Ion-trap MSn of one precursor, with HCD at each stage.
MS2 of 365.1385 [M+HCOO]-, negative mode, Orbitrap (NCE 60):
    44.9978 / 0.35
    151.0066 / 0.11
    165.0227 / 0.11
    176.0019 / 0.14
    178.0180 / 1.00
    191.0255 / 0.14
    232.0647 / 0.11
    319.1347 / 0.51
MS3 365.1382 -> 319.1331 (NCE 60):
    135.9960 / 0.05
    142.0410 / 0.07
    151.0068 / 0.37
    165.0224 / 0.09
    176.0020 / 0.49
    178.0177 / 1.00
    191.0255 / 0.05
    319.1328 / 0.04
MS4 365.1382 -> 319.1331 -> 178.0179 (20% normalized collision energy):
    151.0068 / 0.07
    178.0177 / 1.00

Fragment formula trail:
C17H22ClN4O3- -(CH2O2)-> C16H20ClN4O- -(C8H15NO)-> C8H5ClN3-
Q: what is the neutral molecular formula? C16H21ClN4O. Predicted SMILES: Clc1ccc2c(NCCCCN3CCOCC3)ncnc2c1.
